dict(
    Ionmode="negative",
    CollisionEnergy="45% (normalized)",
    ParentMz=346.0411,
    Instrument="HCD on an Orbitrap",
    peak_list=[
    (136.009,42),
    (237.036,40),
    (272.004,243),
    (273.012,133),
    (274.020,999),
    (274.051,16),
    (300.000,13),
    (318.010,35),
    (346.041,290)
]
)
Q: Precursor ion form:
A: [M-H]-
Q: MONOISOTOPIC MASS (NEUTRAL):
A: 347.0495
Q: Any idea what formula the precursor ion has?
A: C16H13ClN3O2S-
Q: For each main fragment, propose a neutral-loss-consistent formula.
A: 318.010 C14H9ClN3O2S-; 274.020 C13H9ClN3S-; 272.004 C13H7ClN3S-
Q: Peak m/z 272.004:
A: C13H7ClN3S-
Q: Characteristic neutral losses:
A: C2H4 (ethylene) to 318.010
Q: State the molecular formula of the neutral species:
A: C16H14ClN3O2S
Q: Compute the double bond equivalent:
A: 11
Q: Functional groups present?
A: ester, aniline nitrogen, benzene ring, thiophene, pyrimidine, aryl chloride
Q: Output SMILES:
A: CCOC(=O)c1sc2ncnc(Nc3ccc(Cl)cc3)c2c1C
